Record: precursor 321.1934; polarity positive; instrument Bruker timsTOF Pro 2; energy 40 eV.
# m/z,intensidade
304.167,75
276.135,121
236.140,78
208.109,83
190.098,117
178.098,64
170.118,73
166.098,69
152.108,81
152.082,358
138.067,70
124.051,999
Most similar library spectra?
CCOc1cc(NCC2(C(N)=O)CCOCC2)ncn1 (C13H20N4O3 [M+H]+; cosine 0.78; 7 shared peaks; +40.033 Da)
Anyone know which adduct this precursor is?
[M+H]+
What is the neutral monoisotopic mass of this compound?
320.1848
Candidate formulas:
C16H24N4O3 (+4.0 ppm), C14H26F2N4S (+4.7 ppm), C15H28O7 (+8.2 ppm); 20 CHNOPSFCl formulas within 10 ppm
MolecularFormula:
C16H24N4O3
Present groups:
amide; piperidine
Inferred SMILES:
CCOc1cncc(N2CCC(C3OCCC3C(N)=O)CC2)n1
